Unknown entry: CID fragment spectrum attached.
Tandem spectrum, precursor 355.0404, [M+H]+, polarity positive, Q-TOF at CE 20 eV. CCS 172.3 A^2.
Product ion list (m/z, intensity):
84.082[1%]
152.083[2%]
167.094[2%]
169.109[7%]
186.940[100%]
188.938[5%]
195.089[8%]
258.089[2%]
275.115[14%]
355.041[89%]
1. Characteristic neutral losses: BrH (hydrogen bromide) to 275.115
2. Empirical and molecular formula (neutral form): C13H15BrN4O3
3. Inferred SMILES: Cc1oc(Br)cc1C(=O)N1CCCCC1c1nc(=O)[nH][nH]1
4. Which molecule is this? 5-[1-(5-bromo-2-methylfuran-3-carbonyl)piperidin-2-yl]-2,3-dihydro-1H-1,2,4-triazol-3-one
